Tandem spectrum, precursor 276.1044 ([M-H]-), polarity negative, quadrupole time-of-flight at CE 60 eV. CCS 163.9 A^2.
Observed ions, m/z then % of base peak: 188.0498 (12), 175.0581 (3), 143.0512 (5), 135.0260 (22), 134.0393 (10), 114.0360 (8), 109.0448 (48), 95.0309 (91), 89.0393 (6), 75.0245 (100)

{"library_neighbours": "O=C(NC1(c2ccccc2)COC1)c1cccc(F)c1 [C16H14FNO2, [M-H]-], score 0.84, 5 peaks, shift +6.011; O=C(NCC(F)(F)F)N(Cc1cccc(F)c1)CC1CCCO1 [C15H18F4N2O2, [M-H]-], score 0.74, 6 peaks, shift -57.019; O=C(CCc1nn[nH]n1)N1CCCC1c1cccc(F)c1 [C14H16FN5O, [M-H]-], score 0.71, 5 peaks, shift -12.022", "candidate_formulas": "C7H18ClF2N5O2 (-0.1 ppm), C15H16FNO3 (+0.9 ppm), C10H17ClFN5O (+4.0 ppm), C13H13F2N5 (-8.0 ppm); 22 CHNOPSFCl formulas within 10 ppm", "formula": "C15H16FNO3", "fragments": "109.0448 C7H6F-, 95.0309 C6H4F-, 75.0245 C6H3-", "groups": "carboxylic acid; amide; benzene ring; aryl fluoride", "smiles": "O=C(O)C1CC1C(=O)N(Cc1cccc(F)c1)C1CC1"}
